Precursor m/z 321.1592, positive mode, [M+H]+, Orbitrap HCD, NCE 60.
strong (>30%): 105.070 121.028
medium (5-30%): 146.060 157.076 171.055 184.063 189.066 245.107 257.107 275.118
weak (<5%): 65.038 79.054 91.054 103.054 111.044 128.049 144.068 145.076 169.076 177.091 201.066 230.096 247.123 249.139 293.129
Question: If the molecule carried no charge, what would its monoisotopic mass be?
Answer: 320.1525
Question: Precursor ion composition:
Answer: C20H21N2O2+
Question: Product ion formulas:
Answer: 171.055 C10H7N2O+; 121.028 C7H5O2+; 105.070 C8H9+
Question: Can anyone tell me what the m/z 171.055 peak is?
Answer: C10H7N2O+
Question: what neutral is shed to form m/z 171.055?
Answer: C10H14O
Question: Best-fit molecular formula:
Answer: C20H20N2O2
Question: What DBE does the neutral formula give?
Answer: 12
Question: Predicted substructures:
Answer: amide; benzene ring; pyridine
Question: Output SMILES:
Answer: CC(C)COc1ccc(C(=O)Nc2cccc3ncccc23)cc1
